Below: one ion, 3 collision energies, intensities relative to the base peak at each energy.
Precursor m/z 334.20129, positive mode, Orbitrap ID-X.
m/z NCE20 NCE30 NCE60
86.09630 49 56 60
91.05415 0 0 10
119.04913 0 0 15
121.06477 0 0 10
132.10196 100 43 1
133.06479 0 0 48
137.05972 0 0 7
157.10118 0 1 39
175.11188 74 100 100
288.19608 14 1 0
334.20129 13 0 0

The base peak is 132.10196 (C6H14NO2+) when the collision energy is low and 175.11188 (C12H15O+) when it is high.
Q: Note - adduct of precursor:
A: [M+H]+
Q: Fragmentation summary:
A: 288.19608 C18H26NO2+, 175.11188 C12H15O+, 157.10118 C12H13+, 133.06479 C9H9O+, 132.10196 C6H14NO2+, 119.04913 C8H7O+, 86.09630 C5H12N+
Q: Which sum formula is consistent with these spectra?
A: C19H27NO4
Q: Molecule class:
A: Organic acids and derivatives / Carboxylic acids and derivatives
Q: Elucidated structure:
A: CC(C)CC(NC(=O)Cc1ccc2c(c1)CCC(C)(C)O2)C(=O)O
